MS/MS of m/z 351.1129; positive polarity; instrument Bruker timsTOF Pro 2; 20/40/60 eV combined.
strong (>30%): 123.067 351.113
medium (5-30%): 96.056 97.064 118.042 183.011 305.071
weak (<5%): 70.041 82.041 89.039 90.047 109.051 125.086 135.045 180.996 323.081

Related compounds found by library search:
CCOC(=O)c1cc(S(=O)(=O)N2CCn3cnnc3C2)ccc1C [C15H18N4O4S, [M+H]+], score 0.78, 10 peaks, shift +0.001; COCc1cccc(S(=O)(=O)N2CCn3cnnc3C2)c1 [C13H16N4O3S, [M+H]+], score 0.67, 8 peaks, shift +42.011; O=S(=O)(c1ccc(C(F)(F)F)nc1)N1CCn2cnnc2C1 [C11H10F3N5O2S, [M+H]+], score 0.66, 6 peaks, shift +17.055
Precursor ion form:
[M+H]+
Top-ranked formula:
C15H18N4O4S
2D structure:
CCOC(=O)c1ccc(C)c(S(=O)(=O)N2CCn3cnnc3C2)c1
